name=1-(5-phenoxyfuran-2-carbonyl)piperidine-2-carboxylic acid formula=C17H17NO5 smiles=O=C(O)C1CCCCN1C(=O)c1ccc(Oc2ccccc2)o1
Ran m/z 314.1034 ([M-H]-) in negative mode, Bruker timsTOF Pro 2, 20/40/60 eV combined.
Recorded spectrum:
tall:
176.0717 [C10H10NO2-] 314.1033 [C17H16NO5-]
medium:
92.9988 [C5HO2-] 93.0353 [C6H5O-] 194.0823 [C10H12NO3-]
short:
91.9906 [C5O2-]
